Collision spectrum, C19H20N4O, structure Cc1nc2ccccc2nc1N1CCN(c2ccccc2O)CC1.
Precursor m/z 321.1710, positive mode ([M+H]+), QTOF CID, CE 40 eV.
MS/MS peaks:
- over 30%: 186.1031 [C11H12N3+]
- 5 to 30%: 136.0765 [C8H10NO+],143.0610 [C9H7N2+],159.0924 [C10H11N2+],212.1190 [C13H14N3+]
- up to 5%: 91.0550,92.0499 [C6H6N+],118.0656 [C8H8N+]
